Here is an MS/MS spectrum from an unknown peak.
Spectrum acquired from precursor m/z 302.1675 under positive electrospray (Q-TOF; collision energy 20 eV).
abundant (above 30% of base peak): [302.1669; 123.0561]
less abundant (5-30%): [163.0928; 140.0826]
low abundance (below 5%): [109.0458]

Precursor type [M+H]+; M(neutral) = 302.1675 - 1.0073 = 301.1602 Da.
Mass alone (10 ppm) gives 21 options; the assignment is C17H20FN3O, error +3.9 ppm, RDBE 9.
Can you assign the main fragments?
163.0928 C11H12F+, loss of C6H9N3O
140.0826 C6H10N3O+, loss of C11H11F
123.0561 C6H7N2O+, loss of C11H14FN
Fragment-to-structure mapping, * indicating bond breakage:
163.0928 *C1CCC(c2cccc(F)c2)C1
140.0826 *NC(=O)c1n[nH]c(C)c1C
123.0561 *C(=O)c1n[nH]c(C)c1C
The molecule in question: N-[3-(3-fluorophenyl)cyclopentyl]-4,5-dimethyl-1H-pyrazole-3-carboxamide (C17H20FN3O), SMILES O=C(NC1CCC(c2cccc(F)c2)C1)c1n[nH]c(C)c1C.
